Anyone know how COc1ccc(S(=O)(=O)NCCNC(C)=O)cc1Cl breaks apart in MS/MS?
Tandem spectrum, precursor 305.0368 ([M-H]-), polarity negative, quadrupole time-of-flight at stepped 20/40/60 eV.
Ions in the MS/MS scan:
77.9658=0.041; 125.9882=0.314; 140.9991=0.285; 141.9828=0.185; 154.0063=0.041; 189.9498=0.238; 204.9604=0.181; 204.9724=0.023; 217.9686=0.448; 219.9844=0.586; 263.0263=0.505; 305.0373=1.000
CCS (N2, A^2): 170.2
